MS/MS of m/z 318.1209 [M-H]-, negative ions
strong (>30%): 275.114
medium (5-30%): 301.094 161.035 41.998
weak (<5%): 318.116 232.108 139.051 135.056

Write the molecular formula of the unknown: C14H17N5O4. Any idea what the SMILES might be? NC(=O)NC(=O)c1cccc(NC(=O)CN2CCCNC2=O)c1. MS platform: Orbitrap ID-X. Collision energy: 20% (normalized).
